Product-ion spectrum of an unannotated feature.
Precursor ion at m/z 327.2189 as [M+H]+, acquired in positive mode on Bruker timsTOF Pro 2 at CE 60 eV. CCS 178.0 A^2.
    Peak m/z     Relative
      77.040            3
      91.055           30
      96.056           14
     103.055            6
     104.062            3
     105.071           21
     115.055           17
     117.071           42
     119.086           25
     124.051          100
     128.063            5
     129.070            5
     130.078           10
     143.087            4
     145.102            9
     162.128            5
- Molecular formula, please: C19H26N4O
- Name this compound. N-[5-methyl-1-(propan-2-yl)-1H-pyrazol-3-yl]-1,2,3,4,5,6-hexahydro-3-benzazocine-3-carboxamide
- Which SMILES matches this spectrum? Cc1cc(NC(=O)N2CCCc3ccccc3CC2)nn1C(C)C
